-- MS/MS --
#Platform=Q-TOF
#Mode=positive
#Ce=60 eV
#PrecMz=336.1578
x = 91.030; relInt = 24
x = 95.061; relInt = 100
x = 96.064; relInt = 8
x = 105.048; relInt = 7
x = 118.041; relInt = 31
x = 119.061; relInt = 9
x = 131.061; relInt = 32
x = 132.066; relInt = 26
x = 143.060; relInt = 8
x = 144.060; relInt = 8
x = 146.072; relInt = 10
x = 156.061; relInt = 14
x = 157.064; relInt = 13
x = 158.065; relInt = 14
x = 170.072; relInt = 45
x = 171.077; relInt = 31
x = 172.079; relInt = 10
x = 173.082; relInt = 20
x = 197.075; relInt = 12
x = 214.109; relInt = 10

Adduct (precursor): [M+H]+. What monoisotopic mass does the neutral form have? 335.1495. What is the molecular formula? C17H17N7O. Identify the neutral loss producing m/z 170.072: C7H10N4O. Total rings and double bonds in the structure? 13. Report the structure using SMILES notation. c1nccn1C(C)c1nc(-c2ccc(-n3nc(C)cc3C)nc2)no1. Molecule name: 2-(3,5-dimethyl-1H-pyrazol-1-yl)-5-{5-[1-(1H-imidazol-1-yl)ethyl]-1,2,4-oxadiazol-3-yl}pyridine.
